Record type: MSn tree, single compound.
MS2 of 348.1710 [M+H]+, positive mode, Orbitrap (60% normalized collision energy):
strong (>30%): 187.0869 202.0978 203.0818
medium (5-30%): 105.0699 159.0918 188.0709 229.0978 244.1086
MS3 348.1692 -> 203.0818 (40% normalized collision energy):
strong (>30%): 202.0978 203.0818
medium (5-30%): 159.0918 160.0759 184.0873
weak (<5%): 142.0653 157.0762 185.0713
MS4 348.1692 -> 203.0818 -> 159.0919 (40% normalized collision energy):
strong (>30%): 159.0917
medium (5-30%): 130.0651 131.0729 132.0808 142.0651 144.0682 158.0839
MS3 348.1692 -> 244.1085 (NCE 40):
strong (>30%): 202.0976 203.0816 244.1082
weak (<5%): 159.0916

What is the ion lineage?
C21H22N3O2+ -(C8H8)-> C13H14N3O2+
{"formula": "C21H21N3O2", "smiles": "CC(=O)Nc1cc(C(=O)NC(C)c2ccccc2)c2ccc(C)nc2c1", "name": "7-ACETAMIDO-2-METHYL-N-(1-PHENYLETHYL)QUINOLINE-5-CARBOXAMIDE"}
